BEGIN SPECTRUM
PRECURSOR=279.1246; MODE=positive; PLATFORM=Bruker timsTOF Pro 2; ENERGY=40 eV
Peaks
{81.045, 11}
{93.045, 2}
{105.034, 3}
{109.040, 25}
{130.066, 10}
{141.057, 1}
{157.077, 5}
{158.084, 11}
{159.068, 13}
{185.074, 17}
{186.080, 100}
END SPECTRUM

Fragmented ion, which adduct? [M+H]+. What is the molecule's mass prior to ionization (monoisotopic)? 278.1168. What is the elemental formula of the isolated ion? C16H15N4O+. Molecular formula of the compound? C16H14N4O. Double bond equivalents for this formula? 12. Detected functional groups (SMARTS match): benzene ring, pyridine, pyrimidine. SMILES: c1ccc(Oc2ccc(NCc3cncnc3)nc2)cc1. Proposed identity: 5-phenoxy-N-[(pyrimidin-5-yl)methyl]pyridin-2-amine.
